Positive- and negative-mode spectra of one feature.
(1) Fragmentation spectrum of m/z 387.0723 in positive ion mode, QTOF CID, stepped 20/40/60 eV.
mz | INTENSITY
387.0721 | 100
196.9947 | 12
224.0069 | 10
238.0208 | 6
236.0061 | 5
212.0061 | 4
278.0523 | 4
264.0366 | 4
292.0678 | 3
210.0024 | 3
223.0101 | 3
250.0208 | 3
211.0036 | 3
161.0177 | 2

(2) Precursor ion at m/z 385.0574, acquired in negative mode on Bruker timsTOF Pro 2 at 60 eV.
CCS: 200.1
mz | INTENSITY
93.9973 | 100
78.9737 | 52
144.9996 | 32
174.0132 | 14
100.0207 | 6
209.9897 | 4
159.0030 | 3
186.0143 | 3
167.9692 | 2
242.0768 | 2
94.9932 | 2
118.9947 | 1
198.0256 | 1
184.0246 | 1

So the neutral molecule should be 386.0650 from 387.0723 as [M+H]+; 386.0647 from 385.0574 as [M-H]-.
{"formula": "C15H19ClN4O2S2", "fragments": "from the [M-H]- precursor, 209.9897 C8H5ClN3S-; 174.0132 C8H4N3S-; 144.9996 C8H3NS-; 93.9973 CH4NO2S-; 78.9737 HNO2S-", "smiles": "CS(=O)(=O)NCC1CCN(c2ccc(-c3ccc(Cl)s3)nn2)CC1"}
